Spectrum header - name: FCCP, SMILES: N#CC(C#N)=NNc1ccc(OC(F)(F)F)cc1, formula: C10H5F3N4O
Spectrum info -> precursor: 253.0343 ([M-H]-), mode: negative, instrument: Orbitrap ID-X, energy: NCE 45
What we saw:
# 30-100%
201.027 / 132.032 / 64.006
# 5-30%
184.038 / 135.036 / 84.990
# 0-5%
226.022 / 157.028 / 156.033
